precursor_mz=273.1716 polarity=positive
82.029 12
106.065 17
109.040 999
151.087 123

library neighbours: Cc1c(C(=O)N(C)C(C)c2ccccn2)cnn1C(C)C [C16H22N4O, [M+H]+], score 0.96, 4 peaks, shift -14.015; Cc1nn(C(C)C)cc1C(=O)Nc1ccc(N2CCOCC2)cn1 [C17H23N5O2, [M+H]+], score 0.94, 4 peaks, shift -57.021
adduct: [M+H]+
neutral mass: 272.1637
candidate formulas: C12H21FN4O2 (-1.9 ppm), C15H20N4O (+2.2 ppm), C13H25N2O2P (-3.8 ppm), C9H22F2N4O3 (-6.1 ppm); 10 CHNOPSFCl formulas within 10 ppm
formula: C15H20N4O
smiles: c1(C)c(C(=O)NCc2ncccc2C)cnn1C(C)C
name: 5-methyl-N-[(3-methylpyridin-2-yl)methyl]-1-(propan-2-yl)-1H-pyrazole-4-carboxamide
instrument: Bruker timsTOF Pro 2
collision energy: 40 eV
ccs: 168.9
